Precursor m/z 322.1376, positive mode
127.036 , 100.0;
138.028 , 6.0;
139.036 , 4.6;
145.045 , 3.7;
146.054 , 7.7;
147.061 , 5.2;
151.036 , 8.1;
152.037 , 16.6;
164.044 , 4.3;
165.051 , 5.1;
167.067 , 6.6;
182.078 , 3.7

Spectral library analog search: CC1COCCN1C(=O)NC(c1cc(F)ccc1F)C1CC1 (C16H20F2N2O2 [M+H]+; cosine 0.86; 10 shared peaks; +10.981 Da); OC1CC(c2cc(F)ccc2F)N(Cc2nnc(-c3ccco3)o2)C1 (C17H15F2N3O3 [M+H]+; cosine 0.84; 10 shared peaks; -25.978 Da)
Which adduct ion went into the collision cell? [M+H]+
Which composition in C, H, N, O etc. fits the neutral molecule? C16H17F2N3O2
Proposed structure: COCc1nc(O)cc(N2CCCC2c2ccc(F)cc2F)n1
MS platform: Bruker timsTOF Pro 2
Which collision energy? 60 eV
CCS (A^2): 173.5
